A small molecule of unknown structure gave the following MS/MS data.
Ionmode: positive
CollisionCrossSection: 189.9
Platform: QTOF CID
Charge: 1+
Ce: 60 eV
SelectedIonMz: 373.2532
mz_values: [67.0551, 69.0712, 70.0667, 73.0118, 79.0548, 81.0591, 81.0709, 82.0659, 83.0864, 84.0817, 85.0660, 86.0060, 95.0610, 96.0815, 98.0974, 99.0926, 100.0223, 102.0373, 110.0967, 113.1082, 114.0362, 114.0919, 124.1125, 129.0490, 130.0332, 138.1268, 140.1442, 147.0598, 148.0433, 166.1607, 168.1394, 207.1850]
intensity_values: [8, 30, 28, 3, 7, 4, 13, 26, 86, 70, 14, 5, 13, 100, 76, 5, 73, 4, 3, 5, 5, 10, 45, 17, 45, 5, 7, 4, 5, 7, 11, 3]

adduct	[M+H]+
neutral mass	372.2447
precursor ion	C19H37N2O3S+
fragments	98.0974 C6H12N+; 96.0815 C6H10N+; 83.0864 C6H11+
diagnostic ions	84.0817 = tetrahydropyridinium (piperidine type)
formula	C19H36N2O3S
rdbe	3
groups	secondary amine, sulfonamide, piperidine
smiles	CC1CC(NC2CCN(S(=O)(=O)C3CCOCC3)CC2)CC(C)(C)C1
